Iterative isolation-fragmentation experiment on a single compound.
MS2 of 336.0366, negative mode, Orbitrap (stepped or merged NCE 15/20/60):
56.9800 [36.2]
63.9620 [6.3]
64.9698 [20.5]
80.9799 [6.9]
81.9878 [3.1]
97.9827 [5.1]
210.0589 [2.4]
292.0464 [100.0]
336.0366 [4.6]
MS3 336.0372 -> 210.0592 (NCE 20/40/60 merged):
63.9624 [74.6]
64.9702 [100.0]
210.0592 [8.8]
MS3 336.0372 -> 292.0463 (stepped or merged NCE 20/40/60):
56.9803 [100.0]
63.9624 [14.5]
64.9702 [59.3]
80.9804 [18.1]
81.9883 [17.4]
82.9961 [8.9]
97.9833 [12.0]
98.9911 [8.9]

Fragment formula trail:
C15H14NO4S2- -(C5H2O2S)-> C10H12NO2S-
C15H14NO4S2- -(CO2)-> C14H14NO2S2-
Question: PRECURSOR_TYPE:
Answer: [M-H]-
Question: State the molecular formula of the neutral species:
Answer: C15H15NO4S2
Question: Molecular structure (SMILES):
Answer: O=C(O)c1ccc(S(=O)(=O)N2CCCC2c2ccccc2)s1
